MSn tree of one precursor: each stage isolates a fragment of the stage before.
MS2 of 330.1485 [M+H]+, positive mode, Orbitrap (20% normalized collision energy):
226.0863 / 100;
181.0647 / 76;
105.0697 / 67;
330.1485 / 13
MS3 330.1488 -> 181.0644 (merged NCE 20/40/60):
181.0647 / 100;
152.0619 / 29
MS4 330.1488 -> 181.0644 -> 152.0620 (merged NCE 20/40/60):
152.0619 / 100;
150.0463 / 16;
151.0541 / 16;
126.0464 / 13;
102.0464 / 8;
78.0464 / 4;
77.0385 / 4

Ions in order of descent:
C22H20NO2+ -(C9H11NO)-> C13H9O+ -(CHO)-> C12H8+
formula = C22H19NO2
smiles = c1ccc2c(c1)C(C(=O)NC(C)c1ccccc1)c1ccccc1O2
